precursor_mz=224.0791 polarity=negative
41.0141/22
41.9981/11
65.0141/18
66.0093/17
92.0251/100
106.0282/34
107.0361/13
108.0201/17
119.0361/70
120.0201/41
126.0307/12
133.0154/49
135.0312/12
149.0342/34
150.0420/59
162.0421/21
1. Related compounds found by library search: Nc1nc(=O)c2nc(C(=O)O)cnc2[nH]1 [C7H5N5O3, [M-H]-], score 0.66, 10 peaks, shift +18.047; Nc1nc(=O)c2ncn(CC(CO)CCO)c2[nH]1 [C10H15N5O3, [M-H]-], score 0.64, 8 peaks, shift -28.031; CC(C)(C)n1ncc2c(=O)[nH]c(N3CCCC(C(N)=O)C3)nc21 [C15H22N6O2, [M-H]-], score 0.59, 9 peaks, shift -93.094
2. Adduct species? [M-H]-
3. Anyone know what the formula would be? C8H11N5O3
4. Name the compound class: Purines and purine derivatives
5. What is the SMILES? Nc1nc(=O)c2ncn(COCCO)c2[nH]1
6. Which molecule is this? acyclovir
7. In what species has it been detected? Epicoccum nigrum
8. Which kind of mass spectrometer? Orbitrap ID-X
9. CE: NCE 45
